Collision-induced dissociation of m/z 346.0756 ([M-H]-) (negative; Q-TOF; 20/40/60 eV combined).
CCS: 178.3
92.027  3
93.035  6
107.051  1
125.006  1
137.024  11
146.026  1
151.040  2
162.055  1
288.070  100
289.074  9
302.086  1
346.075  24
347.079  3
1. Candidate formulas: C17H17NO5S (+0.4 ppm), C11H18N5O4PS (+3.4 ppm), C9H22ClN5O3S2 (-6.9 ppm), C13H13N7O3S (+8.1 ppm); 85 CHNOPSFCl formulas within 10 ppm
2. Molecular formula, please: C17H17NO5S
3. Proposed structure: O=C(O)COc1cccc(C(=O)N2CCOC(c3ccsc3)C2)c1
